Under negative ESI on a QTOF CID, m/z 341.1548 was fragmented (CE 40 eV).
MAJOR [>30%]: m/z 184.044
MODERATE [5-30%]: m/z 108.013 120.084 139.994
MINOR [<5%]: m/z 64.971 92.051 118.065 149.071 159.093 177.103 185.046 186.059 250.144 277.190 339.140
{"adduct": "[M-H]-", "formula": "C16H26N2O4S", "smiles": "CCNS(=O)(=O)c1ccc(C(=O)NCC(O)CC(C)(C)C)cc1"}
